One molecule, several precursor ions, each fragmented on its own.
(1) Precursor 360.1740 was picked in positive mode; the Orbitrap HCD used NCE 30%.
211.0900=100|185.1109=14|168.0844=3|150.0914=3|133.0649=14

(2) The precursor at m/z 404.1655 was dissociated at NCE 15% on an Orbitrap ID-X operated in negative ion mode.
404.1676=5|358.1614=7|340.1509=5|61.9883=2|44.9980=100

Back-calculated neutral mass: 359.1667 from 360.1740 as [M+H]+; 359.1673 from 404.1655 as [M+HCOO]-.
1. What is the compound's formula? C19H25N3O2S
2. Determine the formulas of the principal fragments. from the [M+HCOO]- precursor, 358.1614 C19H24N3O2S-; 340.1509 C19H22N3OS-
3. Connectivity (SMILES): CC(C)(C)c1nc(CCNC(=O)NC2c3ccccc3CC2O)cs1
